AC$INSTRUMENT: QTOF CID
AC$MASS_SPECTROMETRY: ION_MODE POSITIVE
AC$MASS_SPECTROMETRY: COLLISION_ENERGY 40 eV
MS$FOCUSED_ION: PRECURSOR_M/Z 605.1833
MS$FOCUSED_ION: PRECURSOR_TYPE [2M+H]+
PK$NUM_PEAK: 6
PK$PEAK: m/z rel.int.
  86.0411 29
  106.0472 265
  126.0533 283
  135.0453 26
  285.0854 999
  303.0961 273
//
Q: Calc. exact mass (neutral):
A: 302.0878
Q: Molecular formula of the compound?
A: C13H13F3N2O3
Q: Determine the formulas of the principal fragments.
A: 126.0533 C4H7F3N+, 106.0472 C4H6F2N+
Q: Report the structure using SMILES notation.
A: O=C(NCc1cccc(C(=O)O)c1)NC1CC1C(F)(F)F
